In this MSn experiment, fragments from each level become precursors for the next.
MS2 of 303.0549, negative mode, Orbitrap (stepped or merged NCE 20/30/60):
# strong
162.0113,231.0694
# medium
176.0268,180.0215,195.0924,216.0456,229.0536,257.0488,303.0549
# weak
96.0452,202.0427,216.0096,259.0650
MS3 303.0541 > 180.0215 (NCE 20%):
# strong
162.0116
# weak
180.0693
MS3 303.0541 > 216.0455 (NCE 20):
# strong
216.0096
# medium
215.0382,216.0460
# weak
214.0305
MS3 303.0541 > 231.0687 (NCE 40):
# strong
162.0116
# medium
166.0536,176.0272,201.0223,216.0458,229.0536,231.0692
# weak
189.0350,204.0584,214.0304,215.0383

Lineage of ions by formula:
C15H12ClN2O3- -(C2O3)-> C13H12ClN2-
What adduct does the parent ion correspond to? [M-H]-
Determine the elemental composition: C15H13ClN2O3
What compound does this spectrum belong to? 2-[1-(7-chloroquinolin-4-yl)-N-cyclopropylformamido]acetic acid
Assigned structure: c1(C(=O)N(CC(=O)O)C2CC2)ccnc2cc(Cl)ccc12
